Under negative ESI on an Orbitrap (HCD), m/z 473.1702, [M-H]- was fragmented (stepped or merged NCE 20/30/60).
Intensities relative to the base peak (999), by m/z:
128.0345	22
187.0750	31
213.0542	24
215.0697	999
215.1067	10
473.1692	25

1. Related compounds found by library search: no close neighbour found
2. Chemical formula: C27H26N2O6
3. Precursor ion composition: C27H25N2O6-
4. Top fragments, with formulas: 215.0697 C13H11O3-; 187.0750 C12H11O2-
5. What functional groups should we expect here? carboxylic acid, amide, benzene ring, indole
6. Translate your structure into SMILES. Cc1cc(OC(C)C(=O)NC(Cc2c[nH]c3ccccc23)C(=O)O)c2c3c(c(=O)oc2c1)CCC3
7. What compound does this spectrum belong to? EiM07-17202
